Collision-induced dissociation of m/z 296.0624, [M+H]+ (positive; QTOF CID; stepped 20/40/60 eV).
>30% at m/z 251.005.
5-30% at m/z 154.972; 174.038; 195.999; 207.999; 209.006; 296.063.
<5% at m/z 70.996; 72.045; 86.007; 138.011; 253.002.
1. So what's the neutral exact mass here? 295.0546
2. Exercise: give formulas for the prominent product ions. 251.005 C11H8ClN2OS+, 207.999 C10H7ClNS+, 195.999 C9H7ClNS+, 174.038 C10H8NS+
3. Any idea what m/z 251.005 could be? C11H8ClN2OS+
4. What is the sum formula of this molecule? C13H14ClN3OS
5. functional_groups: urea; benzene ring; thiazole; aryl chloride
6. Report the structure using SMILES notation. CN(C)C(=O)NCc1cnc(-c2ccc(Cl)cc2)s1
7. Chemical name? 1-{[2-(4-chlorophenyl)-1,3-thiazol-5-yl]methyl}-3,3-dimethylurea
